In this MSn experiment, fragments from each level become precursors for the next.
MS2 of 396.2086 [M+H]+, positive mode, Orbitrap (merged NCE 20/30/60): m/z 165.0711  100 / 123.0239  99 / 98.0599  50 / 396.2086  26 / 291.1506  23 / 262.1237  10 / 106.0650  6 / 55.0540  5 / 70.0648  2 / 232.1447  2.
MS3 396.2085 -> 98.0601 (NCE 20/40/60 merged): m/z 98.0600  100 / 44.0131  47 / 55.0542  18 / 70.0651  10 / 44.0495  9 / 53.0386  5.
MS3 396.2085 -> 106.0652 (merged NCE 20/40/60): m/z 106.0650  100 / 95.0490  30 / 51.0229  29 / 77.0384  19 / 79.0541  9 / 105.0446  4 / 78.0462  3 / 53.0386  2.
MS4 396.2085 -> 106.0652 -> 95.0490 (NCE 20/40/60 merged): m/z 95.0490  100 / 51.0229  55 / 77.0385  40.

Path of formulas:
C23H27FN3O2+ -(C18H19FN2O)-> C5H8NO+
C23H27FN3O2+ -(C16H19FN2O2)-> C7H8N+
- Formula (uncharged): C23H26FN3O2
- So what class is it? Organooxygen compounds / Carbonyl compounds
- What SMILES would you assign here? O=C(CCCN1CCC2(CC1)C(=O)NCN2c1ccccc1)c1ccc(F)cc1
- Best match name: spiperone
